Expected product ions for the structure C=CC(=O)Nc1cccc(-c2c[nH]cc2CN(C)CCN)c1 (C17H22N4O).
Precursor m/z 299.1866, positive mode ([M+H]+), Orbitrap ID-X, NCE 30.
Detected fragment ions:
30-100%: 225.1028 [C14H13N2O+],75.0914 [C3H11N2+],58.0649 [C3H8N+]
5-30%: 207.0919 [C14H11N2+],183.0918 [C12H11N2+],197.1077 [C13H13N2+]
0-5%: 44.0494 [C2H6N+],172.0759
